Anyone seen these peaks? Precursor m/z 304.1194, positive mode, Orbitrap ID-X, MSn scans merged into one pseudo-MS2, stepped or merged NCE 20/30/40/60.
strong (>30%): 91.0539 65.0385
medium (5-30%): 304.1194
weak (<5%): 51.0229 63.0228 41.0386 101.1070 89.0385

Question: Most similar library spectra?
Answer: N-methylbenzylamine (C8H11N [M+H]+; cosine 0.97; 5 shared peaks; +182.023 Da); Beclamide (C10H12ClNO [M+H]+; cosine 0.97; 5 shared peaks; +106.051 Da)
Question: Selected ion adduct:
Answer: [M+H]+
Question: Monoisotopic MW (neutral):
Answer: 303.1120
Question: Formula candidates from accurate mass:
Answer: C17H13N5O (+0.4 ppm), C13H18FNO6 (+1.0 ppm), C11H20F3NO3S (+1.7 ppm), C14H22FNOS2 (-1.9 ppm), C8H19ClFN5O4 (+3.8 ppm); 18 CHNOPSFCl formulas within 5 ppm
Question: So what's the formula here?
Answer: C17H13N5O
Question: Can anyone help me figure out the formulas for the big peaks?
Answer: 91.0539 C7H7+
Question: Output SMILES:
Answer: O=c1c2nnn(Cc3ccccc3)c2ncn1-c1ccccc1
